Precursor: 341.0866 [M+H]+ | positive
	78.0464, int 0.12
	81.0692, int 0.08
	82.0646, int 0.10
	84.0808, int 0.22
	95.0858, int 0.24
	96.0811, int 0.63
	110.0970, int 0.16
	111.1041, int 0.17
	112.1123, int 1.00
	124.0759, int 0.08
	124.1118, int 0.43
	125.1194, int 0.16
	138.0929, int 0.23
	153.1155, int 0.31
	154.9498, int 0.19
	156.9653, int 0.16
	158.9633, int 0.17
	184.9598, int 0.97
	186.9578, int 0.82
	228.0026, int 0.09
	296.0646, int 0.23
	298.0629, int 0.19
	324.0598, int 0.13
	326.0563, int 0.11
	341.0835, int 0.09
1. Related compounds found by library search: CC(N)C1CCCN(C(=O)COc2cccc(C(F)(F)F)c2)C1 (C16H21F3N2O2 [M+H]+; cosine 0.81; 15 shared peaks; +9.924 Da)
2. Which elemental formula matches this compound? C15H21BrN2O2
3. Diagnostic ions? 84.0808 = tetrahydropyridinium (piperidine type)
4. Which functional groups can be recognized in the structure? amide, primary amine, benzene ring, piperidine, aryl bromide
5. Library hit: 1-[3-(1-aminoethyl)piperidin-1-yl]-2-(3-bromophenoxy)ethan-1-one
6. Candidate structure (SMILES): C1C(C(C)N)CCCN1C(=O)COc1cccc(Br)c1
7. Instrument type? Bruker timsTOF Pro 2
8. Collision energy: 40 eV
9. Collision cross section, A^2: 161.4
